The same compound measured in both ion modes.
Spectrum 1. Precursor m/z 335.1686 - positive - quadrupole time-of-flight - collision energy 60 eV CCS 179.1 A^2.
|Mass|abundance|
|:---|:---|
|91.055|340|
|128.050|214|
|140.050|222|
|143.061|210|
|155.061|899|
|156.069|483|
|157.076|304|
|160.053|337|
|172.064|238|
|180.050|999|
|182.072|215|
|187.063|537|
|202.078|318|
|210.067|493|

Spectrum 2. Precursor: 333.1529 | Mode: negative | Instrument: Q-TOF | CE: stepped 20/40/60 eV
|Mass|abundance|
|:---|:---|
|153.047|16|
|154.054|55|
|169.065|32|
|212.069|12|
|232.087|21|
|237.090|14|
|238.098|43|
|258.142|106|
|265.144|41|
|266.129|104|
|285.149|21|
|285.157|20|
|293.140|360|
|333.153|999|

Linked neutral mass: 334.1613 from 335.1686 as [M+H]+, 334.1602 from 333.1529 as [M-H]-
Question: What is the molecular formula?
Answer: C17H20F2N4O
Question: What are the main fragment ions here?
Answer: from the [M+H]+ precursor, 210.067 C12H8N3O+; 157.076 C10H9N2+
Question: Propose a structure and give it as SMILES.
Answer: Cc1ccccc1-n1ncc(NC(=O)N2CCCCC2)c1C(F)F
